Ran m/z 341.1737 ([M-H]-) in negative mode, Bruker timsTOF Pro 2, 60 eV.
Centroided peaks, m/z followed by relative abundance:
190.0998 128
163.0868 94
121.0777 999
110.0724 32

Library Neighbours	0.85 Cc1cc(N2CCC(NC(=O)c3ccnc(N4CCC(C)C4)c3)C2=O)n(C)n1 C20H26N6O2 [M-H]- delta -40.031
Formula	C17H22N6O2
Groups	amide, lactam, pyridine, pyrazole
Smiles	N(C)(C)c1cc(C(=O)NC2CCN(c3cc(C)nn3C)C2=O)ccn1
